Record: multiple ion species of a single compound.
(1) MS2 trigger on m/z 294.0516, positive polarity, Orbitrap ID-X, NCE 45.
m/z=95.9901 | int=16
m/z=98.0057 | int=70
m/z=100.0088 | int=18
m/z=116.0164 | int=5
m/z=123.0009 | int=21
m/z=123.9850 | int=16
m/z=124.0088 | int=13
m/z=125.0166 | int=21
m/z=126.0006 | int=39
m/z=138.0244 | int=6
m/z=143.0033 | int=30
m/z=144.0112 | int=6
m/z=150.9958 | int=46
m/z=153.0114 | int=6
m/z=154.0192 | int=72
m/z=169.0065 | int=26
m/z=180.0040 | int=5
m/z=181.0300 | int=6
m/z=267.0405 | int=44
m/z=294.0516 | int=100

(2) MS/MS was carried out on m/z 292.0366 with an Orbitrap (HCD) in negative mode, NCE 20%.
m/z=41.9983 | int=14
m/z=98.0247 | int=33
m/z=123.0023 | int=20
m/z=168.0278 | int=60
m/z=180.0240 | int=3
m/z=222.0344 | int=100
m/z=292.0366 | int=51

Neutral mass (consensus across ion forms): 293.0443 from 294.0516 as [M+H]+, 293.0439 from 292.0366 as [M-H]-
Formula: C10H10F3N3O2S
Fragments: from the [M-H]- precursor, 222.0344 C9H8N3O2S-; 168.0278 C5H5F3NO2-; 123.0023 C5H3N2S-; 98.0247 C4H4NO2-; 41.9983 CNO-
Smiles: CC(O)(CNC(=O)c1csc2cncn12)C(F)(F)F
